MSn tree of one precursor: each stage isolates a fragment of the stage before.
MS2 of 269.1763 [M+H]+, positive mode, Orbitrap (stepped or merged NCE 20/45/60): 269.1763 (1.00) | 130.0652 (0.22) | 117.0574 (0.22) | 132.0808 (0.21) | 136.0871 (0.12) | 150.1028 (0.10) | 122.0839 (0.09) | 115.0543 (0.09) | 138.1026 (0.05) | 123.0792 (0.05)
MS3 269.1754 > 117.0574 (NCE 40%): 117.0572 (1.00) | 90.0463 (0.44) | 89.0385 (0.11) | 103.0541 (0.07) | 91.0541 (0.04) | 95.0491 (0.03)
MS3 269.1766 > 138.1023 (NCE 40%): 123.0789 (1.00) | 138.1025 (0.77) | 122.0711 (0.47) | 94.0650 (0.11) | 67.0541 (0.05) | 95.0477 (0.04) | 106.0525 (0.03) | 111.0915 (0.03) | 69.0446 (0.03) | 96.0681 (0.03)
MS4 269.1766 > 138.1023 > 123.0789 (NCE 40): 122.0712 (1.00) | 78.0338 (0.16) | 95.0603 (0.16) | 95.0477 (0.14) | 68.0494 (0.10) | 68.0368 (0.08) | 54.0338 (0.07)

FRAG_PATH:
C16H21N4+ -(C8H14N3)-> C8H7N+
C16H21N4+ -(C9H9N)-> C7H12N3+ -(CH3)-> C6H9N3+
Which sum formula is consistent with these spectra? C16H20N4. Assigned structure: c1ncccc1C1CCCN1c1cc(C(C)C)ncn1.
